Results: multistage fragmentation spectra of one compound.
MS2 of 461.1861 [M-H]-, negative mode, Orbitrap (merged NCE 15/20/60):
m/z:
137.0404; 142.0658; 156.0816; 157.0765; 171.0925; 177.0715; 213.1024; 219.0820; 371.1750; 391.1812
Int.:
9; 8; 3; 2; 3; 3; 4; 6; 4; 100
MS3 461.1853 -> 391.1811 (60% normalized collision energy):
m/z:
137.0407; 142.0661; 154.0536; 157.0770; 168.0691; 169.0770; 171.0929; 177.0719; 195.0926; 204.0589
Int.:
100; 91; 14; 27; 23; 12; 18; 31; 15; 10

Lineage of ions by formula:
C25H25F4N2O2- -(C3H2O2)-> C22H23F4N2-
- Composition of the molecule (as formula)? C25H26F4N2O2
- Annotation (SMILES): Cc1ccc2c(NCC(O)(CC(C)(C)c3cc(F)cc4c3OCC4)C(F)(F)F)cccc2n1
- Assigned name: Mapracorat
